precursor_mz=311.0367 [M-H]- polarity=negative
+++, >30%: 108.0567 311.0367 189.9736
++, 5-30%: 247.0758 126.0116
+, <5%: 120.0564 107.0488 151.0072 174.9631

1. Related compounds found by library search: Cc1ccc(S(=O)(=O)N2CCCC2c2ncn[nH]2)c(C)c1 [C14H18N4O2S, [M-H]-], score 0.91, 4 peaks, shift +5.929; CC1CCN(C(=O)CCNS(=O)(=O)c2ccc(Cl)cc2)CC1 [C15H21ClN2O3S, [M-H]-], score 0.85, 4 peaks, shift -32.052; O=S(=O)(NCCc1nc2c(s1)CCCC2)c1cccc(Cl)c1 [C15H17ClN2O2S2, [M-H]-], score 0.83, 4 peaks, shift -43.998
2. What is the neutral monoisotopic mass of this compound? 312.0448
3. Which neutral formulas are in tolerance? C12H13ClN4O2S (-2.6 ppm), C13H14ClN2O3P (+2.9 ppm), C9H13FN2O7S (+3.9 ppm), C9H14ClFN4O3S (-6.2 ppm), C10H6F2N6O4 (+6.8 ppm); 89 CHNOPSFCl formulas within 10 ppm
4. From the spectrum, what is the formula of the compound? C12H13ClN4O2S
5. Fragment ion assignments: 189.9736 C6H5ClNO2S-, 120.0564 C6H6N3-, 108.0567 C5H6N3-
6. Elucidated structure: O=S(=O)(c1cccc(Cl)c1)N1CCCC1c1nc[nH]n1
7. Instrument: Bruker timsTOF Pro 2
8. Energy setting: stepped 20/40/60 eV
9. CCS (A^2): 166.4
